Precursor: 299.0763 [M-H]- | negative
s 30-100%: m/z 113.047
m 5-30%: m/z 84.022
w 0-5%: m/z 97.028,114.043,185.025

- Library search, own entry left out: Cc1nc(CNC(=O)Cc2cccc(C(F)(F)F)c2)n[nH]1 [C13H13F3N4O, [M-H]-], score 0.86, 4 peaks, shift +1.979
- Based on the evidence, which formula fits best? C12H11F3N4O2
- Which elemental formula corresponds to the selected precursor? C12H10F3N4O2-
- What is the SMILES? O=C(Cc1ccc(C(F)(F)F)cc1)NCc1n[nH]c(=O)[nH]1
- Instrument: Bruker timsTOF Pro 2
- Which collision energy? 60 eV
- Collision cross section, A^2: 170.9
